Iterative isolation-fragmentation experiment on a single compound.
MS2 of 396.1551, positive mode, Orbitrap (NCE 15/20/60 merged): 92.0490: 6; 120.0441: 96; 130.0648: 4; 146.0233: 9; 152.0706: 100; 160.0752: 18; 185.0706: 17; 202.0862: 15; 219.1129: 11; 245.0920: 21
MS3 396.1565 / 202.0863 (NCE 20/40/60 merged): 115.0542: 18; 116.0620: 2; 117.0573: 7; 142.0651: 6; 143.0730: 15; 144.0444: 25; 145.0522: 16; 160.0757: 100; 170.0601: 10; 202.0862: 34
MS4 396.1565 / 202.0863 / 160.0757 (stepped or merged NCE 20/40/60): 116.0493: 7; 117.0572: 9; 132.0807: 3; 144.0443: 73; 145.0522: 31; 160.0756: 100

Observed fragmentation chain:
C21H22N3O5+, minus C9H10N2O3 gives C12H12NO2+, minus C2H2O gives C10H10NO+
Adduct: [M+H]+. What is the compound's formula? C21H21N3O5. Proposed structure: COC(=O)c1ccccc1NC(=O)NC(Cc1c[nH]c2ccccc12)C(=O)OC.
